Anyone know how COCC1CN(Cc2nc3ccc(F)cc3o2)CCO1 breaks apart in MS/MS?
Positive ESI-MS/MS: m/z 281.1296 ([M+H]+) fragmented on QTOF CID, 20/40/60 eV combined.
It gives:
High (above 30% of base peak): 112.077 [C6H10NO+],144.103 [C7H14NO2+],281.130 [C14H18FN2O3+] | Mid (5-30%): 99.069 [C5H9NO+] | Low (below 5%): 98.061 [C5H8NO+],150.036 [C8H5FNO+]
